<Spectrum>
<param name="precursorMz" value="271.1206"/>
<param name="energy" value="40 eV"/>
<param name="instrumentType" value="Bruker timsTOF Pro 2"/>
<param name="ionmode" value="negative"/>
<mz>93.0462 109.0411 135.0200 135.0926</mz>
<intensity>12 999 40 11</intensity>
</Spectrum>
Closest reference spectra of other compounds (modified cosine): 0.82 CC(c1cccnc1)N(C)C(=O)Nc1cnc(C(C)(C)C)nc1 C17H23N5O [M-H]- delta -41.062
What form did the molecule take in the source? [M-H]-
Formulas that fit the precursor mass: C6H18ClFN8O (+1.0 ppm), C14H16N4O2 (+2.0 ppm), C8H18F2N4O4 (-6.4 ppm); 19 CHNOPSFCl formulas within 10 ppm
Assigned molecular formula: C14H16N4O2
Major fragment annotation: 135.0200 C6H3N2O2-; 109.0411 C5H5N2O-
Structure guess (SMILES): CC(C)Nc1ncccc1C(=O)Nc1ncccc1O
Library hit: N-(3-hydroxypyridin-2-yl)-2-[(propan-2-yl)amino]pyridine-3-carboxamide
